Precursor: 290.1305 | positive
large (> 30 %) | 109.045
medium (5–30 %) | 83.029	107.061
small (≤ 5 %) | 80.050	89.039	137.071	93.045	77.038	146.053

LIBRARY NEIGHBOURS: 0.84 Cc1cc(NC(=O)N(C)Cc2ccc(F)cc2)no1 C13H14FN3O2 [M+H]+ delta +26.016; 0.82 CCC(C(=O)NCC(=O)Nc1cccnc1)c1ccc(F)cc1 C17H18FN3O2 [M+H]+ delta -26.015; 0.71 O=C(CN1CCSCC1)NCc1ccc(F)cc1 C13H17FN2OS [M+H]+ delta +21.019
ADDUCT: [M+H]+
NEUTRAL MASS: 289.1227
FORMULA: C15H16FN3O2
SMILES: O=C(Cn1cc2c(n1)CCOC2)NCc1ccccc1F
INSTRUMENT: Bruker timsTOF Pro 2
COLLISION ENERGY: 60 eV
CCS: 170.6
